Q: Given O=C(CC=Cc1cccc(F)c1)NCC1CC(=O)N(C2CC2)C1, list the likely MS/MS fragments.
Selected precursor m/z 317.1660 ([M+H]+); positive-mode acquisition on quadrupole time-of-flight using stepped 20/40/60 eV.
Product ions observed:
'72.0807': 679, '98.0601': 116, '109.0452': 278, '115.0544': 489, '133.0451': 288, '135.0608': 874, '137.0057': 128, '152.0169': 456, '155.1184': 999, '166.0322': 129, '299.1552': 152, '317.1659': 396.
Collision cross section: 173.3
